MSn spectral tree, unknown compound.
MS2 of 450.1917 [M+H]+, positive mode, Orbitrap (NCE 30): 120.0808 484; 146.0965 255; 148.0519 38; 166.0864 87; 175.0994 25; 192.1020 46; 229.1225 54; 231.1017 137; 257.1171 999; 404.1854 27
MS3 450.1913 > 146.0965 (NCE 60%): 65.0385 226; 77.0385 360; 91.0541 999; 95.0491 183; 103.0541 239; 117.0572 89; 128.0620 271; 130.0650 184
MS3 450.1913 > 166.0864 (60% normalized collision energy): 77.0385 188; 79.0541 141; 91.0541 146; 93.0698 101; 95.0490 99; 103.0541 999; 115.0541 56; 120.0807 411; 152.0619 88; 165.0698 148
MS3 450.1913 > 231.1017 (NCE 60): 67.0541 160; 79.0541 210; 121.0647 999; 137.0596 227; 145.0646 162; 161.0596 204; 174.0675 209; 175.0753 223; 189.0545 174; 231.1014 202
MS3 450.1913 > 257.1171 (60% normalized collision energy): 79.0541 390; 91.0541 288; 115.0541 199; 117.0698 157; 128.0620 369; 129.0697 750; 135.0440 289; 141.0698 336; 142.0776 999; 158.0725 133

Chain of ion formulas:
C26H28NO6+ -(C16H16O6)-> C10H12N+
C26H28NO6+ -(C17H16O4)-> C9H12NO2+
C26H28NO6+ -(C12H13NO3)-> C14H15O3+
C26H28NO6+ -(C10H11NO3)-> C16H17O3+
Which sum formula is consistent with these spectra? C26H27NO6. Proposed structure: Cc1c(OC(C)C(=O)NC(Cc2ccccc2)C(=O)O)ccc2c3c(c(=O)oc12)CCCC3.
